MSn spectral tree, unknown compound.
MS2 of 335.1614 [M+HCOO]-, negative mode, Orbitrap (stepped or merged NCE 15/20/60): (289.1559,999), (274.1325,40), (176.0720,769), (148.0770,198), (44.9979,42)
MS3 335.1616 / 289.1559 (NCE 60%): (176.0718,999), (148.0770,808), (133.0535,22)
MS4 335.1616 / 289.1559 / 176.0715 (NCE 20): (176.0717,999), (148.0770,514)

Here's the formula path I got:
C17H23N2O5-, minus CH2O2 gives C16H21N2O3-, minus C6H11NO gives C10H10NO2-
formula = C16H22N2O3
smiles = COc1cc(C)c(NC(=O)C2CCCC(=O)N2)c(C)c1C
